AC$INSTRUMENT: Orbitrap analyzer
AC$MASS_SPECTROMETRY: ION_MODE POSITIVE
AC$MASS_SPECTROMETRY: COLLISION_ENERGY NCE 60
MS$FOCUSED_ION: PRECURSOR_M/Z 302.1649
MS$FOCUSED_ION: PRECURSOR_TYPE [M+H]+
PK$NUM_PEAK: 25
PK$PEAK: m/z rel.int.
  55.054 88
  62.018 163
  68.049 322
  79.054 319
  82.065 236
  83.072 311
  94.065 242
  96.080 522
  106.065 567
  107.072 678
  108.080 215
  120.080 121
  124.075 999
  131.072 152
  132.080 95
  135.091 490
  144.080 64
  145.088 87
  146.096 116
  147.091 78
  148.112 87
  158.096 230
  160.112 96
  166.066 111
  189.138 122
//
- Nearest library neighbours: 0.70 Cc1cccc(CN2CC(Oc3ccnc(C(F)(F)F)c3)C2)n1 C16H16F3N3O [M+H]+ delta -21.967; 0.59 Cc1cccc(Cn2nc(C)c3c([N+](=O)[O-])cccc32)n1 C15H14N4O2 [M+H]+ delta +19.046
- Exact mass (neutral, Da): 301.1590
- Molecular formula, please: C17H20FN3O
- Main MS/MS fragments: 135.091 C8H11N2+; 107.072 C7H9N+; 106.065 C7H8N+; 96.080 C6H10N+; 94.065 C6H8N+; 83.072 C5H9N+; 79.054 C6H7+; 68.049 C4H6N+
- Structure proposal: Cc1cccc(CN2CCC(COc3ccc(F)cn3)C2)n1
- Annotated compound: 2-[(3-{[(5-fluoropyridin-2-yl)oxy]methyl}pyrrolidin-1-yl)methyl]-6-methylpyridine
